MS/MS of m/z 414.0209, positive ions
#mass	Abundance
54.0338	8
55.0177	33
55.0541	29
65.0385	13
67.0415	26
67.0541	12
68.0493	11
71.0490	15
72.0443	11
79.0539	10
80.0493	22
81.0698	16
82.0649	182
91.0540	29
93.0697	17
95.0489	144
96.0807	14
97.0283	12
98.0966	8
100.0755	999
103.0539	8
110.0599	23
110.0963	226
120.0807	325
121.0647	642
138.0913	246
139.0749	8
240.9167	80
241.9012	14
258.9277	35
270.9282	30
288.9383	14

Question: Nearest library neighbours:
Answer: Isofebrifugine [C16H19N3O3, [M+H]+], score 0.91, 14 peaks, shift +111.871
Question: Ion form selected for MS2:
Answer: [M+H]+
Question: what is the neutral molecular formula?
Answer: C16H17BrClN3O3
Question: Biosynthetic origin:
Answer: Alkaloids > Anthranilic acid alkaloids > Quinazoline alkaloids
Question: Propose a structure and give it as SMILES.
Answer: O=C(CC1NCCCC1O)Cn1cnc2cc(Br)c(Cl)cc2c1=O
Question: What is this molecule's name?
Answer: Halofuginone
Question: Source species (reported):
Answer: Hydrangea febrifuga
Question: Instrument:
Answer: Orbitrap ID-X
Question: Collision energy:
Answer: NCE 60%
